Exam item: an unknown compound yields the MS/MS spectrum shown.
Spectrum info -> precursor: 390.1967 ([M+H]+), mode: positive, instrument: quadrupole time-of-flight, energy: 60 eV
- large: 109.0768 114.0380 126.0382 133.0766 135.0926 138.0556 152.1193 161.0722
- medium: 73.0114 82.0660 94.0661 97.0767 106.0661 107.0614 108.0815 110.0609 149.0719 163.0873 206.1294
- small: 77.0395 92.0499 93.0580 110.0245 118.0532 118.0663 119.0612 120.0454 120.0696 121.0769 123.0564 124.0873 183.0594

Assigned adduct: [M+H]+. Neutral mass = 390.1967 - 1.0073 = 389.1894 Da.
Accurate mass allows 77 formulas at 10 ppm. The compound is C19H27N5O2S (+2.3 ppm, 9 rings plus double bonds).
Given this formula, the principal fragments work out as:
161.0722 C9H9N2O+, loss of C10H19N3OS
152.1193 C8H14N3+, loss of C11H14N2O2S
135.0926 C8H11N2+, loss of C11H17N3O2S
133.0766 C8H9N2+, loss of C11H19N3O2S
126.0382 C6H8NS+, loss of C13H20N4O2
114.0380 C5H8NS+, loss of C14H20N4O2
109.0768 C6H9N2+, loss of C13H19N3O2S
Substructures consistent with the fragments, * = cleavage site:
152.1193 *C(c1cnn(C)c1C)N(*)CC
126.0382 *CCc1ncc(C)s1
114.0380 *Cc1ncc(C)s1
109.0768 *C(*)c1cnn(C)c1C
All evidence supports C19H27N5O2S with the connectivity n1cc(C)sc1CCN(C)C(=O)C1CC(=O)N(CC)C1c1cnn(C)c1C.
